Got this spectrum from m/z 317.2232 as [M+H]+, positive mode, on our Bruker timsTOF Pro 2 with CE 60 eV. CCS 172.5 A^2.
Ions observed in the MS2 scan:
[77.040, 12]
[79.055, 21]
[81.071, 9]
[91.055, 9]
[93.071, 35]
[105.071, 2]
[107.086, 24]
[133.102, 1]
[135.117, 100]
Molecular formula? C19H28N2O2. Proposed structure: CC1OCCC1C(=O)N(CCC#N)C12CC3CC(CC(C3)C1)C2.
